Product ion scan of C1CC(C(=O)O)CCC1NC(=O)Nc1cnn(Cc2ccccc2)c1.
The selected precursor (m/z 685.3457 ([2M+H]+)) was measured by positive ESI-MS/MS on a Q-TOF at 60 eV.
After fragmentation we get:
strong (>30%): 91.054 [C7H7+] 126.094
medium (5-30%): 144.103 [C7H14NO2+] 174.104 [C10H12N3+] 200.084 238.143 343.177 [C18H23N4O3+]
weak (<5%): 122.033 [C5H4N3O+] 128.080
Ion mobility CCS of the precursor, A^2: 267.6
